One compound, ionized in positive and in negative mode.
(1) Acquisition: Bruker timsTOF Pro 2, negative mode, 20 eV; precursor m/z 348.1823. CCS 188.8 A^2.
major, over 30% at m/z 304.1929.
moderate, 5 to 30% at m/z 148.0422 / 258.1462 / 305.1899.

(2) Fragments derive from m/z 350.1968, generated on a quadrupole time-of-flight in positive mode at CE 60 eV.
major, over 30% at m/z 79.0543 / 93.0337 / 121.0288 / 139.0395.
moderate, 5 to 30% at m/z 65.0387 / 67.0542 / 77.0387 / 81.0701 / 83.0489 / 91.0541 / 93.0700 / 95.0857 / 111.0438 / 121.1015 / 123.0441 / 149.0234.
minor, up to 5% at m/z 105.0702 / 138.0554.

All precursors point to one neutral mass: 349.1896 from 348.1823 as [M-H]-, 349.1895 from 350.1968 as [M+H]+.
Elemental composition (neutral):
C19H27NO5
Exercise: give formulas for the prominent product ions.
from the [M+H]+ precursor, 139.0395 C7H7O3+; 121.0288 C7H5O2+; 93.0337 C6H5O+; 79.0543 C6H7+; 77.0387 C6H5+
Inferred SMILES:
CCOC1CC(NC(=O)c2c(C)coc2CC(=O)O)C12CCCCC2
